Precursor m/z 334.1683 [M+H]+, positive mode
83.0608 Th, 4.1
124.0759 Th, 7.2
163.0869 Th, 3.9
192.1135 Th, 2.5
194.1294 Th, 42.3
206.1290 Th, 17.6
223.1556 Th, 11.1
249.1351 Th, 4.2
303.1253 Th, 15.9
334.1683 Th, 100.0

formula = C16H20FN5O2
neutral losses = CH5N (methylamine) to 303.1253
groups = amide, lactam, imidazole, aryl fluoride
smiles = CN1C(=O)CCC(CNC(=O)c2cc(F)c[nH]2)C1c1nccn1C
instrument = Bruker timsTOF Pro 2
collision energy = 20 eV
ccs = 178.1
